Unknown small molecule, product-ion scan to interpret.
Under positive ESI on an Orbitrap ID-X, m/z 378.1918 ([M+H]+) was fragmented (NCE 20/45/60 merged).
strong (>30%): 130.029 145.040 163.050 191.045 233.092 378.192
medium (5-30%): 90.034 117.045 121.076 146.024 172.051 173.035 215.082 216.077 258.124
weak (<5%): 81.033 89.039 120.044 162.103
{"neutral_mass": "377.1852", "precursor_ion": "C21H24N5O2+", "fragments": "172.051 C9H6N3O+; 145.040 C8H5N2O+; 130.029 C8H4NO+; 117.045 C7H5N2+; 90.034 C6H4N+", "formula": "C21H23N5O2", "rdbe": "13", "groups": "amide; benzene ring; pyridine; piperazine", "smiles": "CC(C)n1nc(C(=O)N2CCN(c3ccccn3)CC2)c2ccccc2c1=O"}
